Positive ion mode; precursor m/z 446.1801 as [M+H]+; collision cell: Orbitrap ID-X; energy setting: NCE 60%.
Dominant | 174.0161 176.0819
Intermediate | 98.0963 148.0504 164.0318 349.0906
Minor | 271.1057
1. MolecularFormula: C22H22F3N5O2
2. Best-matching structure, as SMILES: O=C(c1ccc(C(F)(F)F)nc1)N1CCC(COc2ccc3nc(C4CC4)cn3n2)CC1
